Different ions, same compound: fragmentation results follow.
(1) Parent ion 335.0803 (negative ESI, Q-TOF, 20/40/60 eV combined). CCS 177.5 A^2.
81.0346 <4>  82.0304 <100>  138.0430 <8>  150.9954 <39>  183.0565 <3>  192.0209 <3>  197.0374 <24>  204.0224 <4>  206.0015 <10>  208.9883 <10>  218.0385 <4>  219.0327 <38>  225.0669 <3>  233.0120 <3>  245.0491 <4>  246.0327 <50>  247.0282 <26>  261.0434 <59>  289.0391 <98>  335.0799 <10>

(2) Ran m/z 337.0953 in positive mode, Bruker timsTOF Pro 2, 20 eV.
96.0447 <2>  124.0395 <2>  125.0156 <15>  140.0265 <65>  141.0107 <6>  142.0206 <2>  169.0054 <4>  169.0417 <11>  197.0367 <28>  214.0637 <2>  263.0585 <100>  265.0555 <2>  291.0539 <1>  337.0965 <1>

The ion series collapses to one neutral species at 336.0876 from 335.0803 as [M-H]-, 336.0880 from 337.0953 as [M+H]+.
Determine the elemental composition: C16H17ClN2O4. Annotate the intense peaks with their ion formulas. from the [M-H]- precursor, 289.0391 C14H10ClN2O3-; 261.0434 C13H10ClN2O2-; 246.0327 C13H9ClNO2-; 150.9954 C8H4ClO-; 82.0304 C4H4NO-. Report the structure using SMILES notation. CCOC(=O)C(NC(=O)Cc1cc(C)on1)c1ccc(Cl)cc1.
